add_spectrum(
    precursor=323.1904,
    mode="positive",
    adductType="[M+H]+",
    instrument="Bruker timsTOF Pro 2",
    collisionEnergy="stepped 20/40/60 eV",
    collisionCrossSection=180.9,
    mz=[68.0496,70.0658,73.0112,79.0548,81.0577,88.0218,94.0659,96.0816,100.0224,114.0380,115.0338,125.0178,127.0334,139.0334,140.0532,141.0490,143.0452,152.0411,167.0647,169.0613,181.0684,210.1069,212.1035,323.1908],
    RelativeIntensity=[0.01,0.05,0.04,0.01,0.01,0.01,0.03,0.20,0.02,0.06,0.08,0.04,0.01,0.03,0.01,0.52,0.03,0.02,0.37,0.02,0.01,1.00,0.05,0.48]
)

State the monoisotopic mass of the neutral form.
322.1827
The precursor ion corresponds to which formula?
C16H27N4OS+
Propose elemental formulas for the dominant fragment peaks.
210.1069 C10H16N3S+, 167.0647 C8H11N2S+, 141.0490 C6H9N2S+
m/z 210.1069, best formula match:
C10H16N3S+
The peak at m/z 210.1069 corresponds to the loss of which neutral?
C6H11NO
Which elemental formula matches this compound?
C16H26N4OS
Ring/double-bond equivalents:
6
Functional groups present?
amide, tertiary amine, aniline nitrogen, piperidine, piperazine, thiazole
Annotated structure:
C1CCN(C(=O)C(C)N2CCN(c3nc(C)cs3)CC2)CC1
